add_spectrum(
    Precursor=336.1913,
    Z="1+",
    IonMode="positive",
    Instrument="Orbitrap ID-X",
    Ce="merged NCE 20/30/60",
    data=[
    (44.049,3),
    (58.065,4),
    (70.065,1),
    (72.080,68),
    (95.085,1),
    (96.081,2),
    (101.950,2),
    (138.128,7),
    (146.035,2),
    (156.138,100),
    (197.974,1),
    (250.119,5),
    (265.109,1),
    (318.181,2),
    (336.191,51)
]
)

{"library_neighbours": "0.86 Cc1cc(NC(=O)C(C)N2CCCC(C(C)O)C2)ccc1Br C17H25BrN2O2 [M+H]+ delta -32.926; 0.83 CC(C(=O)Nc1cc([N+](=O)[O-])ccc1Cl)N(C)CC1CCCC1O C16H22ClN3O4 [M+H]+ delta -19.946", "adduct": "[M+H]+", "formula": "C17H25N3O4", "smiles": "Cc1c(NC(=O)C(C)N2CCCC(C(C)O)C2)cccc1[N+](=O)[O-]"}
